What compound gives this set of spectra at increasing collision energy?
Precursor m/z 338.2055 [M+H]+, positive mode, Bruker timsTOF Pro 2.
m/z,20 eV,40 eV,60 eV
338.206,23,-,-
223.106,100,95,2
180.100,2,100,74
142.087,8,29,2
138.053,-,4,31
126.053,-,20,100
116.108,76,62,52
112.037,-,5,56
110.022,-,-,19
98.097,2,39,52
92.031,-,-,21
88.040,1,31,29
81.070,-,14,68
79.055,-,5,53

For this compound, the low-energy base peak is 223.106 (C9H14F3N2O+) and the high-energy base peak is 126.053 (C4H7F3N+).
{"fragments": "223.106 C9H14F3N2O+, 180.100 C8H13F3N+, 142.087 C7H12NO2+, 138.053 C5H7F3N+, 126.053 C4H7F3N+, 116.108 C6H14NO+, 112.037 C3H5F3N+, 110.022 C3H3F3N+", "formula": "C15H26F3N3O2", "smiles": "O=C(NCC1CCN(CC(F)(F)F)CC1)N1CCCC(CO)C1"}
